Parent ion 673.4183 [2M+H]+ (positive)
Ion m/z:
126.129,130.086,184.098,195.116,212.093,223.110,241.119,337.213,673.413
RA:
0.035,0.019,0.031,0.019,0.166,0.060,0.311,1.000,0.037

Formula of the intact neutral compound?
C18H28N2O4
Ion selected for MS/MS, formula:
C36H57N4O8+
Give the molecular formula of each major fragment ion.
337.213 C18H29N2O4+, 241.119 C11H17N2O4+, 212.093 C10H14NO4+, 184.098 C9H14NO3+, 126.129 C8H16N+
Structural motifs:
carboxylic acid; amide; lactam; piperidine
Propose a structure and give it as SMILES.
O=C(O)C1CCCCN1C(=O)C1CC(=O)N(C2CCCCCC2)C1
Give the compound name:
1-(1-cycloheptyl-5-oxopyrrolidine-3-carbonyl)piperidine-2-carboxylic acid
Instrument:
Bruker timsTOF Pro 2
Which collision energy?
stepped 20/40/60 eV
CCS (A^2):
255.7
